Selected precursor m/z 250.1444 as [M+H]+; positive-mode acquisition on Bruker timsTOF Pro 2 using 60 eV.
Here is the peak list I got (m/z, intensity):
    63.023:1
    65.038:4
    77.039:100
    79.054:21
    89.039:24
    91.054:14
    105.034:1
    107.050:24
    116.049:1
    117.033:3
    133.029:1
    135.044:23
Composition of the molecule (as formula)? C14H19NO3. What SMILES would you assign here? CC(C)C(C)C(=O)NCc1cccc(C(=O)O)c1.
